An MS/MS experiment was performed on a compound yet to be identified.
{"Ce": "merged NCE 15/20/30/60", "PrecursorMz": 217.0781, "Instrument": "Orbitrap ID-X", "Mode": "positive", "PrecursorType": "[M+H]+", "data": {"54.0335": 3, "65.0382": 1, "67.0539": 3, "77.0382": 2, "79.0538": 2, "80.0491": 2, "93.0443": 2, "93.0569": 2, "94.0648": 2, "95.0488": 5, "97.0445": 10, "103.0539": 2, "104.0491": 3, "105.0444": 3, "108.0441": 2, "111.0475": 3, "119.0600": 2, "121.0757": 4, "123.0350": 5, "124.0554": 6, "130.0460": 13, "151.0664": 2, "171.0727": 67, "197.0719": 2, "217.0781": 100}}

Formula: C9H10F2N2O2
Smiles: O=C(O)Cn1nc(C(F)F)c2c1CCC2
